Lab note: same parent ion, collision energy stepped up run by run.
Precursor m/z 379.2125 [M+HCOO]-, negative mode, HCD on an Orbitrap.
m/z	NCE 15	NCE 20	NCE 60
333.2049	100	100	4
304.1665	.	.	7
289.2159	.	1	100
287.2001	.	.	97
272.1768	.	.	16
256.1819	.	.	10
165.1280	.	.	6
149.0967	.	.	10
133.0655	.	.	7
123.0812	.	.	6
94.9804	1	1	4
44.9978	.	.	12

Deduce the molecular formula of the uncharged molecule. C20H30O4. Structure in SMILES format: CC1C2=CC(=O)OC2(O)CC2C1CCC1C(C)(C)CCC(O)C21C.
